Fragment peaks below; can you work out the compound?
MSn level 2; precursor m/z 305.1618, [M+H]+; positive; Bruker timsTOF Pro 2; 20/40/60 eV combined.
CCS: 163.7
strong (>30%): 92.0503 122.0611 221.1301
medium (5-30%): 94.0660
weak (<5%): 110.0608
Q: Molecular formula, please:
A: C15H20N4O3
Q: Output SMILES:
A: COc1ncccc1CN1CCOC(C)C1c1nc(C)no1
Q: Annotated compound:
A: (2R,3S)-4-[(2-methoxypyridin-3-yl)methyl]-2-methyl-3-(3-methyl-1,2,4-oxadiazol-5-yl)morpholine
